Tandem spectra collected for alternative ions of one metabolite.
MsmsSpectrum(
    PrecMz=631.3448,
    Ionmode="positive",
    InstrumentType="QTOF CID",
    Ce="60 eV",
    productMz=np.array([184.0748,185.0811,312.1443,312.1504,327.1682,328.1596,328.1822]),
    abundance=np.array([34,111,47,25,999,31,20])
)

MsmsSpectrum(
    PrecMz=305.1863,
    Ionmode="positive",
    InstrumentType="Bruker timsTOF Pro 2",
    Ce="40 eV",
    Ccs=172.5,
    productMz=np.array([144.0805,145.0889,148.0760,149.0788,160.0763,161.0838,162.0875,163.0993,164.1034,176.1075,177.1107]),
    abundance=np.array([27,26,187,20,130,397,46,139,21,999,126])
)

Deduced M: 304.1778 from 631.3448 as [2M+Na]+, 304.1790 from 305.1863 as [M+H]+.
formula	C17H24N2O3
fragments	from the [2M+Na]+ precursor, 327.1682 C17H24N2NaO3+; 184.0748 C12H10NO+
smiles	COc1cccc2c1N(CC(=O)N1CCOC(C)C1)CCC2
